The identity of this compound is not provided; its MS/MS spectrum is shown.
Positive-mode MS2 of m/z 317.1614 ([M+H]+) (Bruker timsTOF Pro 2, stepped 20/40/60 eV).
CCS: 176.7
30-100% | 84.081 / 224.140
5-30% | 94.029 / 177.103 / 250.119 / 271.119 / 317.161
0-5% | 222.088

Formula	C16H20N4O3
Smiles	CCOC(=O)c1cnn(C2CCCN(C(=O)c3ccc[nH]3)C2)c1
